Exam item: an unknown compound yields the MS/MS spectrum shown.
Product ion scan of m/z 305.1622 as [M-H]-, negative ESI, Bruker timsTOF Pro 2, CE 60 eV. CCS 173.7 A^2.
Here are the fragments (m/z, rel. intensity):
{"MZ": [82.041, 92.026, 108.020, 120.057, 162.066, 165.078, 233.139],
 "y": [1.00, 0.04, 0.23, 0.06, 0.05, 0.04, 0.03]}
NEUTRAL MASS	306.1692
PRECURSOR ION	C15H21N4O3-
FRAGMENTS	162.066 C8H8N3O-, 120.057 C6H6N3-, 108.020 C4H2N3O-, 92.026 C4H2N3-, 82.041 C3H4N3-
FORMULA	C15H22N4O3
RDBE	7
GROUPS	carboxylic acid; amide; tertiary amine; pyrrolidine; pyrazole
NAME	1-{[(1-cyclopentyl-1H-pyrazol-5-yl)carbamoyl]methyl}pyrrolidine-2-carboxylic acid
SMILES	O=C(CN1CCCC1C(=O)O)Nc1ccnn1C1CCCC1
